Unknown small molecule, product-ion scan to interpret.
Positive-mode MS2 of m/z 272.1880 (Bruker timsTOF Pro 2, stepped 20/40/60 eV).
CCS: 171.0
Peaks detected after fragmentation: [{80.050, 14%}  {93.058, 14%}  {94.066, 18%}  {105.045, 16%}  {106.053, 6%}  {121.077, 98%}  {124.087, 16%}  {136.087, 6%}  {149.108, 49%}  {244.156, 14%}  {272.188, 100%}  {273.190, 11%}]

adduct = [M+H]+
formula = C15H21N5
smiles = Cc1cc(NCc2c(C3CCC3)cnn2C)nc(C)n1
